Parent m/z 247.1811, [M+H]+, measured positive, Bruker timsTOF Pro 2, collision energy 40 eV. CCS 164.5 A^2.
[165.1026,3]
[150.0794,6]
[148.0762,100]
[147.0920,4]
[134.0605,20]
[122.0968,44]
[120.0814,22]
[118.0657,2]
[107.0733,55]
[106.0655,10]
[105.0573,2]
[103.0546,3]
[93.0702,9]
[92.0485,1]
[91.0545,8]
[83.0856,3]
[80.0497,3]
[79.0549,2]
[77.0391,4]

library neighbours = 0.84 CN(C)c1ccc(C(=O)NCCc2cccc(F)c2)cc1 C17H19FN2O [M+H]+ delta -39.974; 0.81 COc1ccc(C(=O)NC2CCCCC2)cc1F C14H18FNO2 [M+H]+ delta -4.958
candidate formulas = C15H22N2O (+2.5 ppm), C13H27O2P (-4.2 ppm), C14H27ClO (-5.0 ppm), C8H19FN8 (+8.7 ppm); 5 CHNOPSFCl formulas within 10 ppm
formula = C15H22N2O
smiles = c1c(C(=O)NC2CCCCC2)ccc(NC)c1C
